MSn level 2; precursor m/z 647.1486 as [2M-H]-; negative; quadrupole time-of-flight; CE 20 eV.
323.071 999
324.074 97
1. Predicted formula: C14H16N2O5S
